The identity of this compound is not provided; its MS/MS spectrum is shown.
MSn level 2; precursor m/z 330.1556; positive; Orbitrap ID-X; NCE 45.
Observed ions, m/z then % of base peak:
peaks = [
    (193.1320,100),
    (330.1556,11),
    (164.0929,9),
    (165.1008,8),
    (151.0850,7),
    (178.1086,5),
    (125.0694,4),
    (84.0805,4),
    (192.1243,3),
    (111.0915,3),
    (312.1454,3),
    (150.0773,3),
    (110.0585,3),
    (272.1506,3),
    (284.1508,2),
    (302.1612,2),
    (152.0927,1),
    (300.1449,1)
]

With [M+H]+ as the ion type, we get M = 330.1556 - 1.0073 = 329.1483.
5 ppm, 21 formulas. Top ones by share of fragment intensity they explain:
C14H21F2N5S -0.8 ppm, 93%
C11H20ClN9O +1.2 ppm, 95%
C16H19N5O3 -1.4 ppm, 100%
C10H20N9O2P +1.7 ppm, 95%
C13H20FN5O4 -4.9 ppm, 99%
C16H19N5O3 was retained as the molecular formula: -1.4 ppm, RDBE 10, best fragment agreement.
Major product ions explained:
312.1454 C16H18N5O2+, loss of water (H2O)
193.1320 C9H15N5+, loss of C7H5O3
192.1243 C9H14N5+, loss of C7H6O3
178.1086 C8H12N5+, loss of C8H8O3
165.1008 C7H11N5+, loss of C9H9O3
164.0929 C7H10N5+, loss of C9H10O3
151.0850 C6H9N5+, loss of C10H11O3
125.0694 C4H7N5+, loss of C12H13O3
84.0805 C5H10N+, loss of C11H10N4O3; tetrahydropyridinium (piperidine type)
Proposed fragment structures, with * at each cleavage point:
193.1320 *Cc1nc(N)nc(N2CCCCC2)n1
192.1243 *Cc1nc(N)nc(N2CCCCC2)n1
178.1086 *c1nc(N)nc(N2CCCCC2)n1
84.0805 *N1CCCCC1
Identified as Nc1nc(COc2ccc3c(c2)OCO3)nc(N2CCCCC2)n1 (molecular formula C16H19N5O3).
